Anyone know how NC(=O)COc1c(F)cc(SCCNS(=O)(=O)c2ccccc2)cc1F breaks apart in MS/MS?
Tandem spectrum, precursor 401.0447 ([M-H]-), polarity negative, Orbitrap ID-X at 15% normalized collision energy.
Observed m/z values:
159.9801 10 C6H2F2OS-
198.0029 13 C8H5FNO2S-
218.0089 100 C8H6F2NO2S-
381.0376 2 C16H14FN2O4S2-
401.0438 3 C16H15F2N2O4S2-
